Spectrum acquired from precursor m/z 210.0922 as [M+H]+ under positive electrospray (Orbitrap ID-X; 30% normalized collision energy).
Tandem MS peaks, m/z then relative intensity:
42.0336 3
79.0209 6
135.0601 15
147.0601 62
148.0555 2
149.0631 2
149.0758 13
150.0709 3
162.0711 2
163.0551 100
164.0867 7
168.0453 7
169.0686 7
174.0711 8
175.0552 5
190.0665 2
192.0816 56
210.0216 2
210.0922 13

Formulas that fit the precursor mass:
C11H12FNO2 (-1.4 ppm), C6H13ClFN5 (+2.7 ppm), C14H11NO (+4.1 ppm)
Which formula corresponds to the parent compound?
C11H12FNO2
What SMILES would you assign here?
O=C(O)C1CNCC1c1cccc(F)c1
